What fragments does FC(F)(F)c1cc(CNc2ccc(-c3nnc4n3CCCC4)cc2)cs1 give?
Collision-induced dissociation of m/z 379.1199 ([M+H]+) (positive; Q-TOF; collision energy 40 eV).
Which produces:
**TALL [above 30% of base peak]** 214.1222 [C12H14N4+] 379.1210 [C18H18F3N4S+]
**MEDIUM [5-30%]** 187.1113 [C11H13N3+] 306.1285 339.1081 [C18H16FN4S+] 359.1146 [C18H17F2N4S+]
**SHORT [below 5%]** 283.0522 315.1425 319.1020 [C18H15N4S+]
CCS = 193.0
